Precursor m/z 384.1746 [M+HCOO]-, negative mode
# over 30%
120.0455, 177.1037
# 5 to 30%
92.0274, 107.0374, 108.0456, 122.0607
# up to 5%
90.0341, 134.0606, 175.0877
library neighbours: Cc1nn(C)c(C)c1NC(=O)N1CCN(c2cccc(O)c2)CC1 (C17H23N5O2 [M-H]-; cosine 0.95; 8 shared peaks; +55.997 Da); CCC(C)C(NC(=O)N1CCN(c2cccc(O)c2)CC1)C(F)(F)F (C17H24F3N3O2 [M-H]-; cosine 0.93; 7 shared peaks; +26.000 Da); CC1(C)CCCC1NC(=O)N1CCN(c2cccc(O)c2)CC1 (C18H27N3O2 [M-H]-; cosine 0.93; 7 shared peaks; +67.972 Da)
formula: C17H23F2N3O2
fragments: 177.1037 C10H13N2O-, 120.0455 C7H6NO-, 108.0456 C6H6NO-
smiles: O=C(NC1CCCC(F)(F)C1)N1CCN(c2cccc(O)c2)CC1
instrument: Bruker timsTOF Pro 2
collision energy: 60 eV
ccs: 183.3
